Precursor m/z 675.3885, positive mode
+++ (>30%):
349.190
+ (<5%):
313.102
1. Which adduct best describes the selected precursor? [2M+Na]+
2. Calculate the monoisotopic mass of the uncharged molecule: 326.1994
3. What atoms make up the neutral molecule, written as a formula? C20H26N2O2
4. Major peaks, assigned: 349.190 C20H26N2NaO2+
5. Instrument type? Bruker timsTOF Pro 2
6. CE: 20 eV
7. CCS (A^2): 254.8
